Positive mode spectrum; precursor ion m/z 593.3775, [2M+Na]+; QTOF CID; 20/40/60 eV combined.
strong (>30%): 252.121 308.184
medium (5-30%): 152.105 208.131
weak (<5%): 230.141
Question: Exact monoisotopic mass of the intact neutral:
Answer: 285.1940
Question: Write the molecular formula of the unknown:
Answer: C15H27NO4
Question: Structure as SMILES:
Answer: O(C)C1CN(C(=O)C(C)C(=O)OC(C)(C)C)CCC1C
Question: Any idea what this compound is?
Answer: tert-butyl 3-(3-methoxy-4-methylpiperidin-1-yl)-2-methyl-3-oxopropanoate
